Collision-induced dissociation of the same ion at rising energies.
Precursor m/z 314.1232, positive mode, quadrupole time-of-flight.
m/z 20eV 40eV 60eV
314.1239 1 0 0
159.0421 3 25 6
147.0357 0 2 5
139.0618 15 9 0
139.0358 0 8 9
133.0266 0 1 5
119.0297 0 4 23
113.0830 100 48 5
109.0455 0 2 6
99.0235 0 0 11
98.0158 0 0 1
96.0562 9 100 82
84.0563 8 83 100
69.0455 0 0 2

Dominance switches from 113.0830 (C4H9N4+) to 84.0563 (C3H6N3+) across the collision energy range.
{"adduct": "[M+H]+", "fragments": "159.0421 C8H6F3+, 139.0618 C5H7N4O+, 119.0297 C8H4F+, 113.0830 C4H9N4+, 84.0563 C3H6N3+", "formula": "C13H14F3N5O", "smiles": "CC(NC(=O)NCc1ncnn1C)c1cc(F)c(F)c(F)c1"}
